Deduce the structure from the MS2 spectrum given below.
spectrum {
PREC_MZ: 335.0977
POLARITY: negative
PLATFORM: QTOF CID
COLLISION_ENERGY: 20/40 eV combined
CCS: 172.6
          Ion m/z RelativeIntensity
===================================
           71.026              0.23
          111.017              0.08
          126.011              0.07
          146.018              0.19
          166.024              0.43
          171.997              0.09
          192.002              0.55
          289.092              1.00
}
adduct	[M+HCOO]-
formula	C11H13F3N4O2
smiles	CC1(NC(=O)NCc2nc(C(F)(F)F)no2)CC=CC1
